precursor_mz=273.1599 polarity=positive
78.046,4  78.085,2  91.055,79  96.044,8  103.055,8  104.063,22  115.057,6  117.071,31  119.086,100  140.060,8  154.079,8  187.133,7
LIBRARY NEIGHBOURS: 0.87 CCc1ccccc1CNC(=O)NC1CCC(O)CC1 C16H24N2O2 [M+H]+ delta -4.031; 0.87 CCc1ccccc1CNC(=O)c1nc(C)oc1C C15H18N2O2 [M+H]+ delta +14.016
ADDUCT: [M+H]+
CANDIDATE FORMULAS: C16H20N2O2 (+0.5 ppm), C9H20N8S (-2.0 ppm), C11H21ClN6 (+3.7 ppm); 14 CHNOPSFCl formulas within 10 ppm
FORMULA: C16H20N2O2
FRAGMENTS: 119.086 C9H11+; 117.071 C9H9+; 91.055 C7H7+
DIAGNOSTIC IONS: 91.055 = benzyl/tropylium
RDBE: 8
SMILES: CCc1ncoc1C(=O)N(C)CCc1ccccc1C
INSTRUMENT: Bruker timsTOF Pro 2
COLLISION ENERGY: 40 eV
CCS: 229.6
